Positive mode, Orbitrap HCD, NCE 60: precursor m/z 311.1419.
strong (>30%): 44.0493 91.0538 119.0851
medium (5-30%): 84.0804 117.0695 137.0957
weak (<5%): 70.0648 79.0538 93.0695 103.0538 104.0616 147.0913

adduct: [M+H]+
neutral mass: 310.1351
precursor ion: C15H23N2O3S+
fragments: 119.0851 C9H11+, 117.0695 C9H9+, 104.0616 C8H8+, 103.0538 C8H7+, 44.0493 C2H6N+
formula: C15H22N2O3S
smiles: Cc1cc(C)c(S(=O)(=O)N(C)CC(=O)NC2CC2)c(C)c1
